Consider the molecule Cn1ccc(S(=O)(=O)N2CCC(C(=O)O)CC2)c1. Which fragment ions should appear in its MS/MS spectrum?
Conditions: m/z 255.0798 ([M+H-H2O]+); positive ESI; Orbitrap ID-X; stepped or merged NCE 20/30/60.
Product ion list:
strong (>30%): 79.0208 144.0109 96.0440
medium (5-30%): 63.9974 173.0376 227.0843 80.0490 86.0032 255.0789 82.0647 61.0104
weak (<5%): 177.0237 42.0337 129.1021
